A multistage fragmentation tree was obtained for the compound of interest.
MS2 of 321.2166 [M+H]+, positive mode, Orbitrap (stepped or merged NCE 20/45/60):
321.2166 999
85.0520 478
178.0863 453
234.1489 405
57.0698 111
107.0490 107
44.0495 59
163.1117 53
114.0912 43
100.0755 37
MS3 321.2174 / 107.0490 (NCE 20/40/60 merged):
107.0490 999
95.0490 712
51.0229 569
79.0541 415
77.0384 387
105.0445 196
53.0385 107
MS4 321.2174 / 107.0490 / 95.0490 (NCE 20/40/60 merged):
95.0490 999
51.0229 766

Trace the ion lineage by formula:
C18H29N2O3+, minus C11H22N2O2 gives C7H7O+, minus C gives C6H7O+
formula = C18H28N2O3
smiles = CC(C)(C)c1ccc(OCC(=O)NCCN2CCOCC2)cc1
